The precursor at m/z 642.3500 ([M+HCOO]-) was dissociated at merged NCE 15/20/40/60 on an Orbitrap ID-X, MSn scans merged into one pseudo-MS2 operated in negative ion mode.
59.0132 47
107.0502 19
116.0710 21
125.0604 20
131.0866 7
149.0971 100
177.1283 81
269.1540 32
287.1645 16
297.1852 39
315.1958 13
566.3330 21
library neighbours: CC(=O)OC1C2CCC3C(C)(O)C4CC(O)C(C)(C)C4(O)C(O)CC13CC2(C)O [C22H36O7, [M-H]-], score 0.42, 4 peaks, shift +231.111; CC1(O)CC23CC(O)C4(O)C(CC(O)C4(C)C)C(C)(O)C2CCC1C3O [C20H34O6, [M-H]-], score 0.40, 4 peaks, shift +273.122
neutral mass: 597.3513
formula: C31H51NO10
diagnostic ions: 59.0132 = acetate or sugar cross-ring ion
groups: lactone; ketone; aldehyde; alcohol; tertiary amine
name: Mycaminosyltylonolide
smiles: CCC1OC(=O)CC(O)C(C)C(OC2OC(C)C(O)C(N(C)C)C2O)C(CC=O)CC(C)C(=O)C=CC(C)=CC1CO
